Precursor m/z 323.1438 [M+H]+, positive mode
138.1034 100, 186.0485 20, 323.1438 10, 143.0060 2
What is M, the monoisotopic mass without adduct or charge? 322.1361. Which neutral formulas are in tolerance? C16H20ClFN4 (+1.5 ppm), C14H19FN6S (-3.3 ppm), C17H23O4P (+9.7 ppm); 44 CHNOPSFCl formulas within 10 ppm. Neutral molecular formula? C16H20ClFN4. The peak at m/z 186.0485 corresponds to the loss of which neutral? C7H11N3. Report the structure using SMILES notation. N(Cc1c(F)cccc1Cl)C(C)c1nnc2n1CCCCC2. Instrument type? Bruker timsTOF Pro 2. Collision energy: 20 eV. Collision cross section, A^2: 168.9.
